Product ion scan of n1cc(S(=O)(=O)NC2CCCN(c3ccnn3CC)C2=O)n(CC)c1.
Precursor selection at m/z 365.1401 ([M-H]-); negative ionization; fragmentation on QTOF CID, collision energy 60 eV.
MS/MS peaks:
67.029:42 77.964:22 82.040:36 95.061:18 129.983:4 146.003:100 159.022:28 174.033:18 226.066:3
